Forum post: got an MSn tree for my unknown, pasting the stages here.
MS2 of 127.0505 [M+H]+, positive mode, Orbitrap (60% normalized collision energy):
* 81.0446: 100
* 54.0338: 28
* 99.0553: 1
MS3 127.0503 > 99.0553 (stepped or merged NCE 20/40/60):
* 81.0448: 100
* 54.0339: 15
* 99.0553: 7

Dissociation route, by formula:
C5H7N2O2+ -(CO)-> C4H7N2O+
Formula	C5H6N2O2
Smiles	O=C(O)Cc1cnc[nH]1
Name	Imidazoleacetic acid
